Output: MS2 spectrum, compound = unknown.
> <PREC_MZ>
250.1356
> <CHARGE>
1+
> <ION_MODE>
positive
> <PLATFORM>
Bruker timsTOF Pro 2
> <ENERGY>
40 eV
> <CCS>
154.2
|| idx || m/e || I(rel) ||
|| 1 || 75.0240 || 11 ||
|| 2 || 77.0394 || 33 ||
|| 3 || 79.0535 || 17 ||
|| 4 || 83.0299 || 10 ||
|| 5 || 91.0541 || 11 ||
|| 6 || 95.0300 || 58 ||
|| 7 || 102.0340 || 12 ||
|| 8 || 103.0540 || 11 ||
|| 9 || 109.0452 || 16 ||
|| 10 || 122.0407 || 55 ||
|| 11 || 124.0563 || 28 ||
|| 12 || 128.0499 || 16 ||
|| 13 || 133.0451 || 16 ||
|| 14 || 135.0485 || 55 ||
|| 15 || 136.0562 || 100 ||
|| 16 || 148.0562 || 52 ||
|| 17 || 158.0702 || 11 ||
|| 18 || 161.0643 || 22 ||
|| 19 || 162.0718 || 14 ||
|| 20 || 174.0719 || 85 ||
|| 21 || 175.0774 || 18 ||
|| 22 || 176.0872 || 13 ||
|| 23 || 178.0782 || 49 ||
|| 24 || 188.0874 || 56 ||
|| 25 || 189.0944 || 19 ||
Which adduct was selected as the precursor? [M+H]+
Neutral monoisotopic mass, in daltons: 249.1277
What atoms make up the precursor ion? C13H17FN3O+
Base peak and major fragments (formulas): 178.0782 C9H9FN3+; 158.0702 C9H8N3+; 109.0452 C7H6F+; 95.0300 C6H4F+; 79.0535 C6H7+
Can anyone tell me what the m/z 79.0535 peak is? C6H7+
Mass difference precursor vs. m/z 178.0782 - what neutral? C4H8O
Which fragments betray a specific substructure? 109.0452 = fluorobenzyl
Which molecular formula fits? C13H16FN3O
Double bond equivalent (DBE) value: 7
Groups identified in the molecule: alcohol; benzene ring; aryl fluoride
Which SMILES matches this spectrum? CC(O)(CC)Cc1cn(-c2ccccc2F)nn1
